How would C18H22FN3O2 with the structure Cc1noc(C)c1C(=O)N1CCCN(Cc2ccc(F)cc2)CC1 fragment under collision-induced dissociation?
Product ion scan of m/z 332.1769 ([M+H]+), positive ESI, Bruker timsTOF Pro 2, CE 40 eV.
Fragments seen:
124.041 (7) | 109.046 (100) | 83.030 (6) | 82.030 (3)
